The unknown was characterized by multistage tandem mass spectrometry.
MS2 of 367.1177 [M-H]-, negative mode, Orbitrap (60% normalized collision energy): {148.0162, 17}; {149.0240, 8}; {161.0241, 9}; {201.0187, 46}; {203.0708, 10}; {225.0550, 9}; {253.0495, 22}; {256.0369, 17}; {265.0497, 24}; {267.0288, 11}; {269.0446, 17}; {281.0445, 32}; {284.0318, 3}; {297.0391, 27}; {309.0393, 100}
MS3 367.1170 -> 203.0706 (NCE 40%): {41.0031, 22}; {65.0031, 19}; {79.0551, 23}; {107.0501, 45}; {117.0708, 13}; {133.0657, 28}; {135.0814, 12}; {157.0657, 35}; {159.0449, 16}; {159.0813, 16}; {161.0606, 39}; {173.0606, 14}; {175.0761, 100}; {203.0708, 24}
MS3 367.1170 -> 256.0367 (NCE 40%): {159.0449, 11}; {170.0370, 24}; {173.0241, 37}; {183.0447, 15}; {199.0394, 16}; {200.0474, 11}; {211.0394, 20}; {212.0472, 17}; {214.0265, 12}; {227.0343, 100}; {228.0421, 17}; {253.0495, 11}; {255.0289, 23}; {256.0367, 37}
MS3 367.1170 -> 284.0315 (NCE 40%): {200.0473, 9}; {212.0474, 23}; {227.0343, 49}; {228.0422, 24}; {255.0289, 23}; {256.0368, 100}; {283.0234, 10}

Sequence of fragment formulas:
C21H19O6- -(C7H11O)-> C14H8O5-
C21H19O6- -(C6H11)-> C15H8O6-
FORMULA	C21H20O6
NP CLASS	Shikimates and Phenylpropanoids > Coumarins > Simple coumarins
SMILES	COc1c(CC=C(C)C)c(O)cc2oc(=O)c(-c3ccc(O)cc3O)cc12
NAME	Glycycoumarin
